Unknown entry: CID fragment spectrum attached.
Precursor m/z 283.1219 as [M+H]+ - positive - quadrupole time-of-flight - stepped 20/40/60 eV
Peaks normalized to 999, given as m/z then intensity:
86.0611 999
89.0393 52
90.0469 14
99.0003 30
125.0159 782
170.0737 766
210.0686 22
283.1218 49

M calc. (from [M+H]+): 283.1219 - 1.0073 = 282.1146 Da
Of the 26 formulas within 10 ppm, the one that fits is C14H19ClN2O2 (+4.0 ppm, RDBE 6).
Sub-formulas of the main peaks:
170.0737 C9H13ClN+, loss of C5H7NO2
125.0159 C7H6Cl+, loss of C7H14N2O2; chlorobenzyl
89.0393 C7H5+, loss of C7H15ClN2O2
86.0611 C4H8NO+, loss of C10H12ClNO
Product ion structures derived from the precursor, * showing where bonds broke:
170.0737 *N(CC)Cc1ccccc1Cl
125.0159 *Cc1ccccc1Cl
89.0393 *Cc1ccccc1*
86.0611 *C1COCCN1
Pretty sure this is CCN(Cc1ccccc1Cl)C(=O)C1COCCN1 - formula checks out as C14H19ClN2O2.
